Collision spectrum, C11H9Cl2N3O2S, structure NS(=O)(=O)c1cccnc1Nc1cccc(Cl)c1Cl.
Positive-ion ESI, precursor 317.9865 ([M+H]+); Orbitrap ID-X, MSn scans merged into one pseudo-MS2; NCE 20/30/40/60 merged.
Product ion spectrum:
peak_list <- data.frame(peak_mz = c(317.9865, 300.9600, 252.9929, 251.9851, 236.9980, 218.0241, 202.0290, 189.0213, 167.0603, 160.9554, 140.0493, 132.9605),
  height = c(100, 45, 68, 51, 28, 7, 94, 15, 7, 6, 14, 15))
